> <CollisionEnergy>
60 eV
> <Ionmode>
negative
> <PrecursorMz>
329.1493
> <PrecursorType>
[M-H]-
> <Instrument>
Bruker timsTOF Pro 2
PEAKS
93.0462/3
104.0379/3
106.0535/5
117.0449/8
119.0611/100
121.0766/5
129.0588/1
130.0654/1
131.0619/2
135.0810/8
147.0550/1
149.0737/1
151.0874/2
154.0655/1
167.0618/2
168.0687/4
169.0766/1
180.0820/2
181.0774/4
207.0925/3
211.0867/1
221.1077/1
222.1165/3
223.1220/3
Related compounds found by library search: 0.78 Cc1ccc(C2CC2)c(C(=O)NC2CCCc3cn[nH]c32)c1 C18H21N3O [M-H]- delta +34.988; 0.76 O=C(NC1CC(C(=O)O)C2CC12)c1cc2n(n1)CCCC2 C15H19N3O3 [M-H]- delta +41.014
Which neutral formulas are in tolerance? C8H24Cl2N10 (+1.0 ppm), C18H22N2O4 (-4.2 ppm), C12H28FN2O3PS (+7.1 ppm), C11H19F5N6 (-7.8 ppm); 44 CHNOPSFCl formulas within 10 ppm
What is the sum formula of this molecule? C18H22N2O4
Structural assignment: COCc1cccc(Cn2cc(C3OCCCC3C(=O)O)cn2)c1
